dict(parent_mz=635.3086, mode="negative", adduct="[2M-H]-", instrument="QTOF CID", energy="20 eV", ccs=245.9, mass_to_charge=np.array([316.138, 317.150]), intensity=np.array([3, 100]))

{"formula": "C17H22N2O4", "fragments": "317.150 C17H21N2O4-", "smiles": "Cc1ccc(C(=O)O)cc1NC(=O)CCC(=O)NC1CCCC1"}
